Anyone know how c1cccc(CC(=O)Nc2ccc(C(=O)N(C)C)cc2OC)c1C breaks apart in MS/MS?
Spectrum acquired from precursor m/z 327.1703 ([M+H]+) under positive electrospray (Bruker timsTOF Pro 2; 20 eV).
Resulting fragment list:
72.0444 15 C3H6NO+
105.0696 5 C8H9+
150.0552 14 C8H8NO2+
195.1134 88 C10H15N2O2+
238.1228 4 C16H16NO+
282.1126 21 C17H16NO3+
327.1704 100 C19H23N2O3+
